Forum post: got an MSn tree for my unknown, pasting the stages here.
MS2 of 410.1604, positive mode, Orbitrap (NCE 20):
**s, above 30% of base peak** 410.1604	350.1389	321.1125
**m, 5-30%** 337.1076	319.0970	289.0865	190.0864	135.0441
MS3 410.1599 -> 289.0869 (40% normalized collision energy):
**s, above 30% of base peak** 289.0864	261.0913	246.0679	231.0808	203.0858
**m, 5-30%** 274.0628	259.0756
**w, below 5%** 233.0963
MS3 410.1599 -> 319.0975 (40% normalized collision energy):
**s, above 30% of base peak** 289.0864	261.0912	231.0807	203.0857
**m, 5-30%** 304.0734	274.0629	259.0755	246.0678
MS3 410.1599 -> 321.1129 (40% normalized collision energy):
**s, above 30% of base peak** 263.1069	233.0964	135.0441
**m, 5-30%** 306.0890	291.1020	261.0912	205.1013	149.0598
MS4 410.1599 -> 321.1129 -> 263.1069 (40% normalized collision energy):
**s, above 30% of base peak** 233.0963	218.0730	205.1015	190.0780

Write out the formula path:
C23H24NO6+ -(C4H11NO3)-> C19H13O3+
C23H24NO6+ -(C3H9NO2)-> C20H15O4+
C23H24NO6+ -(C3H7NO2)-> C20H17O4+ -(C2H2O2)-> C18H15O2+
1. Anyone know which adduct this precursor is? [M+H]+
2. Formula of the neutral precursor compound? C23H23NO6
3. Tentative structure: CC(=O)OC1Cc2cc3c(cc2C2N(C)Cc4c(ccc5c4OCO5)C12C)OCO3
4. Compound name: Acetylcorynoline
